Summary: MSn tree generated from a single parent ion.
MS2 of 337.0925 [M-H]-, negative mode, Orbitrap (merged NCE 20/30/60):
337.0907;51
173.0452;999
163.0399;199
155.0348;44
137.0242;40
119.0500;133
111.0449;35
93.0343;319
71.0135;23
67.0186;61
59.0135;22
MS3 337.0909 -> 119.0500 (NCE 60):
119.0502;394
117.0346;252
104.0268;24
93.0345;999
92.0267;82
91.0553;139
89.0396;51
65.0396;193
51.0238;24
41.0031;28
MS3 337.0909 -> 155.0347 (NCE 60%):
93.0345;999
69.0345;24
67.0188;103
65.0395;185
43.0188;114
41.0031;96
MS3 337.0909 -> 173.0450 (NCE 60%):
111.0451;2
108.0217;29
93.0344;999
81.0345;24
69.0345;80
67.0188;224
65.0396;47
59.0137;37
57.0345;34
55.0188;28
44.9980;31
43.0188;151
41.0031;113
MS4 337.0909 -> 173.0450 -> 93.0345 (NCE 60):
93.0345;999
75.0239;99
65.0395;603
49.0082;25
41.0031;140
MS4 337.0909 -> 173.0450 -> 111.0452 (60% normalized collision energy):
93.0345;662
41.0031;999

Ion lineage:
C16H17O8- -(C8H10O7)-> C8H7O-
C16H17O8- -(C9H10O4)-> C7H7O4-
C16H17O8- -(C9H8O3)-> C7H9O5- -(CH4O4)-> C6H5O-
C16H17O8- -(C9H8O3)-> C7H9O5- -(CH2O3)-> C6H7O2-
Molecular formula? C16H18O8. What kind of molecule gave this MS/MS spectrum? Organooxygen compounds / Alcohols and polyols. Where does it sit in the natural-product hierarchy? Shikimates and Phenylpropanoids / Phenylpropanoids (C6-C3). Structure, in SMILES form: O=C(C=Cc1ccc(O)cc1)OC1C(O)CC(O)(C(=O)O)CC1O. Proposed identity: 4-p-Coumaroylquinic acid. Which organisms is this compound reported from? Malus pumila, Malus domestica, Vaccinium corymbosum.
